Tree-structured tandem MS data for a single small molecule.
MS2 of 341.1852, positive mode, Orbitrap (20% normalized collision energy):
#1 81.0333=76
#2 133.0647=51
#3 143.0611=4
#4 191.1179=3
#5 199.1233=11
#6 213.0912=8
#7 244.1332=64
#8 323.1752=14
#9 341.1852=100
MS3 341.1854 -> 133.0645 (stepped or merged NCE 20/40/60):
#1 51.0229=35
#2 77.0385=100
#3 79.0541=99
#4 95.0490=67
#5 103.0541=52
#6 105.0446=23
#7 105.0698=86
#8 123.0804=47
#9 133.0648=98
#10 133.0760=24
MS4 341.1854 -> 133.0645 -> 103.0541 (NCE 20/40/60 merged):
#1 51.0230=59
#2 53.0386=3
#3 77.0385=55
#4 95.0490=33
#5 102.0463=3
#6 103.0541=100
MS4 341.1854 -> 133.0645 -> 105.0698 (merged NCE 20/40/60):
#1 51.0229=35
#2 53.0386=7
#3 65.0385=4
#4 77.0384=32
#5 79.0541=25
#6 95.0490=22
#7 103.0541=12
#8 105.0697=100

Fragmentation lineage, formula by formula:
C20H25N2O3+ -(C11H16N2O2)-> C9H9O+ -(CH2O)-> C8H7+
C20H25N2O3+ -(C11H16N2O2)-> C9H9O+ -(CO)-> C8H9+
Q: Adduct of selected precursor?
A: [M+H]+
Q: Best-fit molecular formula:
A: C20H24N2O3
Q: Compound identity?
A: 1-(3,5-DIMETHYLBENZOYL)-N-[(FURAN-2-YL)METHYL]PIPERIDINE-3-CARBOXAMIDE
Q: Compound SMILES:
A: Cc1cc(C)cc(C(=O)N2CCCC(C(=O)NCc3ccco3)C2)c1
